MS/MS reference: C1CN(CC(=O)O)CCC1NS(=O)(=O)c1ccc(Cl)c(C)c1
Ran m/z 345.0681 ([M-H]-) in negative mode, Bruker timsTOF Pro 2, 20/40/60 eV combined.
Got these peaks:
(125.017 : 91) C7H6Cl-
(140.027 : 55)
(166.044 : 56)
(188.979 : 160) C7H6ClO2S-
(203.990 : 353) C7H7ClNO2S-
(244.022 : 117) C10H11ClNO2S-
(301.079 : 572) C13H18ClN2O2S-
(345.069 : 999) C14H18ClN2O4S-
Collision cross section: 174.0
